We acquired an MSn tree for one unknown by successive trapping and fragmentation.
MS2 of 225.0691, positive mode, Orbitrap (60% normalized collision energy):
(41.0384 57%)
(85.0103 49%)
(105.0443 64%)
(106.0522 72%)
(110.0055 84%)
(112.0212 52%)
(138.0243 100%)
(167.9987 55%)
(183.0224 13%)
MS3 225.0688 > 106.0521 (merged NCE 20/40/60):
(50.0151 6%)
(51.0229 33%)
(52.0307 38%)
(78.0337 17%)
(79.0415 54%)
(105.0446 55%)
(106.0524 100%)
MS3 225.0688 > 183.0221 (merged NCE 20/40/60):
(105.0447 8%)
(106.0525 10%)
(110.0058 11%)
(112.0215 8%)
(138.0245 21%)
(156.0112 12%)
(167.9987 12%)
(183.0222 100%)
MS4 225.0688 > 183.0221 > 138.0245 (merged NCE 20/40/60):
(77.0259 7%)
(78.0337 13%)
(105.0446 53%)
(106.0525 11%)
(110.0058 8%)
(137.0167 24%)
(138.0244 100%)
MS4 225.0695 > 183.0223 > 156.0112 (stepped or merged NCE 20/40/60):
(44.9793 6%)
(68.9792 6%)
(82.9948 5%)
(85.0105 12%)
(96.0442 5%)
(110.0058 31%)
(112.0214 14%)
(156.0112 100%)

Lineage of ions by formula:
C10H13N2O2S+ -(C3H6)-> C7H7N2O2S+ -(CHO2)-> C6H6N2S+
C10H13N2O2S+ -(C3H6)-> C7H7N2O2S+ -(CHN)-> C6H6NO2S+
ADDUCT	[M+H]+
FORMULA	C10H12N2O2S
NAME	1-methyl-3-(propan-2-yl)-1H-thieno[2,3-c]pyrazole-5-carboxylic acid
SMILES	CC(C)c1nn(C)c2sc(C(=O)O)cc12
